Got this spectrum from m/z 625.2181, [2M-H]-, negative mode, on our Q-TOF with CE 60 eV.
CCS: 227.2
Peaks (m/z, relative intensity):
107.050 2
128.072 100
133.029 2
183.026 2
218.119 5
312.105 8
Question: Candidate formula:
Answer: C15H17F2NO4
Question: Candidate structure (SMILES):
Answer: CC1(C(=O)O)CCN(C(=O)Cc2ccccc2OC(F)F)C1
